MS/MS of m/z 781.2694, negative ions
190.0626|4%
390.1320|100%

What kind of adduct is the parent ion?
[2M-H]-
Identify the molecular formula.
C19H17N7O3
Major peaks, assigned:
390.1320 C19H16N7O3-; 190.0626 C9H8N3O2-
Output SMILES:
n1cn(C)nc1-c1cccc(NC(=O)c2cnc3c(c2)c(=O)n(C)c(=O)n3C)c1
Instrument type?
Bruker timsTOF Pro 2
Which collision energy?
40 eV
Collision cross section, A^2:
271.5
